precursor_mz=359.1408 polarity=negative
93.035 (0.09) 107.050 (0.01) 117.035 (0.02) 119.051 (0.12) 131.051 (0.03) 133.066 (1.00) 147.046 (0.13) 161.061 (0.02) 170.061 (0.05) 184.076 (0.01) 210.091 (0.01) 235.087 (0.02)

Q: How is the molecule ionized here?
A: [M-H]-
Q: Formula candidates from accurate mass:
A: C22H20N2O3 (+1.9 ppm), C14H21F5N2O3 (+2.3 ppm), C10H24N4O10 (-3.2 ppm), C19H24N2O3S (-7.5 ppm), C10H17F5N8O (+9.8 ppm); 88 CHNOPSFCl formulas within 10 ppm
Q: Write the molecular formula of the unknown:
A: C22H20N2O3
Q: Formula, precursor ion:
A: C22H19N2O3-
Q: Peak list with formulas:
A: 147.046 C9H7O2-; 133.066 C9H9O-; 119.051 C8H7O-
Q: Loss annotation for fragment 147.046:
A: C13H12N2O
Q: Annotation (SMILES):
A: O=C(NCc1ccnc(Oc2ccccc2)c1)C1COc2ccccc2C1
Q: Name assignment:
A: N-[(2-phenoxypyridin-4-yl)methyl]-3,4-dihydro-2H-1-benzopyran-3-carboxamide
Q: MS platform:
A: Bruker timsTOF Pro 2
Q: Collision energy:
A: 40 eV
Q: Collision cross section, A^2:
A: 195.9
